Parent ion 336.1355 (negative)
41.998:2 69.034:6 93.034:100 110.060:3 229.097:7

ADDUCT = [M-H]-
FORMULA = C19H19N3O3
NAME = 2-(3,5-DIMETHYL-1,2-OXAZOL-4-YL)-N-[(2-PHENOXYPYRIDIN-3-YL)METHYL]ACETAMIDE
SMILES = Cc1noc(C)c1CC(=O)NCc1cccnc1Oc1ccccc1
INSTRUMENT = Orbitrap ID-X
COLLISION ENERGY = NCE 30%
